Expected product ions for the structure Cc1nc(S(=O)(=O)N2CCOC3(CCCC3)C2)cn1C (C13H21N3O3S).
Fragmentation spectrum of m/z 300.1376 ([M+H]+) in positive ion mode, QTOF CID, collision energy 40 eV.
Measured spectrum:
159.023 100
110.097 46
81.070 28
177.034 23
95.061 15
79.055 13
220.076 11
141.116 8
140.108 7
202.065 6
97.076 6
161.020 6
115.033 4
143.029 3
77.039 3
74.007 3
Ion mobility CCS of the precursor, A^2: 171.7
